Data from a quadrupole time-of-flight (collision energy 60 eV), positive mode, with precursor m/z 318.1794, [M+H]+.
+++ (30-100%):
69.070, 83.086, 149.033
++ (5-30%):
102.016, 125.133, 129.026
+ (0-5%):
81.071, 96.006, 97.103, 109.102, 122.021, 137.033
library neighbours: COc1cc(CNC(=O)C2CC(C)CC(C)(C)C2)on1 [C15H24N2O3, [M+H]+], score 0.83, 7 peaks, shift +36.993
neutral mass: 317.1715
formula: C15H22F3N3O
smiles: CC1CCC(C)(C(=O)NCc2nc(C(F)(F)F)c[nH]2)C1(C)C
